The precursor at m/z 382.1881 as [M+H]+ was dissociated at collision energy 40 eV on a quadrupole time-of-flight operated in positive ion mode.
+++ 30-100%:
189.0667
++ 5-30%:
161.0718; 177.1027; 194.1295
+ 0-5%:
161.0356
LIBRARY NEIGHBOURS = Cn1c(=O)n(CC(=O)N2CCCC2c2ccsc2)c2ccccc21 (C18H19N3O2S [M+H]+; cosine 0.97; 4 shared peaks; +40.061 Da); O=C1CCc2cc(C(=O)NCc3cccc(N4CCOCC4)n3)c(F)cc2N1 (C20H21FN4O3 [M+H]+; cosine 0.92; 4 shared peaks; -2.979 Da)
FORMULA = C20H23N5O3
FRAGMENTS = 194.1295 C10H16N3O+; 189.0667 C10H9N2O2+; 177.1027 C10H13N2O+; 161.0718 C9H9N2O+; 161.0356 C8H5N2O2+
SMILES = CCn1c(=O)[nH]c2ccc(C(=O)NCc3cccc(N4CCOCC4)n3)cc21
NAME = 3-ethyl-N-{[6-(morpholin-4-yl)pyridin-2-yl]methyl}-2-oxo-2,3-dihydro-1H-1,3-benzodiazole-5-carboxamide
